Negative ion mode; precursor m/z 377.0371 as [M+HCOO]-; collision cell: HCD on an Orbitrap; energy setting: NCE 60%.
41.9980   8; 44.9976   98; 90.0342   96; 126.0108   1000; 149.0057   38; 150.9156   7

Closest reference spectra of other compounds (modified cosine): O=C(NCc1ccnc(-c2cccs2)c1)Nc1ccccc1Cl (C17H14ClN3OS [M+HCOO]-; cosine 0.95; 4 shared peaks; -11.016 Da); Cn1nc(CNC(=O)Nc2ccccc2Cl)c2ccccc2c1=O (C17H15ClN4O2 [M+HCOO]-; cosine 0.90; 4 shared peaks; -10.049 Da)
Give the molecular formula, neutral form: C16H13ClN2O2S
Molecular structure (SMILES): c1(-c2csc(CNC(=O)Nc3ccccc3Cl)c2)ccco1
